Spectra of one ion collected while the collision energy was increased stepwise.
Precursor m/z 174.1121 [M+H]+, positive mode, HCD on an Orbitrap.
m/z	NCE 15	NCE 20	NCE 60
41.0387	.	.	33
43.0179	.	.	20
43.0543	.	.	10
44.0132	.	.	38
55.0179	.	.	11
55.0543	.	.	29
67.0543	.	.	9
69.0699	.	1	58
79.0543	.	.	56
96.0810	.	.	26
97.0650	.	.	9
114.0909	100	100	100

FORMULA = C8H15NO3
CLASS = Lipids and lipid-like molecules > Fatty Acyls > Fatty acids and conjugates
SMILES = CC(=O)NCCCCCC(=O)O
NAME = 6-Acetamidohexanoic acid
